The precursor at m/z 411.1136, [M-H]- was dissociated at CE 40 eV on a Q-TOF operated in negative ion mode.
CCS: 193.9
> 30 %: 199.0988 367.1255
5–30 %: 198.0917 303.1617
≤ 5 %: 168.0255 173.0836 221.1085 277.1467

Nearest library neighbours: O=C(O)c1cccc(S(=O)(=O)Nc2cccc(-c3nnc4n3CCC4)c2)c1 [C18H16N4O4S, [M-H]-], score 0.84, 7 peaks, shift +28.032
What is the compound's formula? C20H20N4O4S
Give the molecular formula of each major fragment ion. 367.1255 C19H19N4O2S-, 199.0988 C11H11N4-
SMILES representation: Cc1cc(C(=O)O)cc(S(=O)(=O)Nc2cccc(-c3nnc4n3CCC4)c2)c1C
